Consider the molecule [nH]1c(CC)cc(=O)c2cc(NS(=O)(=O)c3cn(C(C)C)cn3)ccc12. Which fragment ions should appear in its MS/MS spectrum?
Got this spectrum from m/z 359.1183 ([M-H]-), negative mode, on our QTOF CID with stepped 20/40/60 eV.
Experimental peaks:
short (<5%): 63.9642 [O2S-]; 67.0311 [C3H3N2-]
medium (5-30%): 171.0567 [C10H7N2O-]
tall (>30%): 109.0779 [C6H9N2-]; 173.0394; 186.0806 [C11H10N2O-]; 359.1192 [C17H19N4O3S-]
CCS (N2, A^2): 178.0
